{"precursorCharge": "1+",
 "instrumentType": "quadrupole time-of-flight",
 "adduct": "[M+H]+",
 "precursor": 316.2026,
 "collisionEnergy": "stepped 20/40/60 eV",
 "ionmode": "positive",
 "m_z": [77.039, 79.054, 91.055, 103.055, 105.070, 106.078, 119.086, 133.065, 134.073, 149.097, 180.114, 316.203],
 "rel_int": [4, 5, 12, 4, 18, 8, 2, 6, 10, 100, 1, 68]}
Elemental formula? C18H25N3O2
SMILES: COc1c(C)cc(CN(C)c2cc(C)nc(COC)n2)cc1C
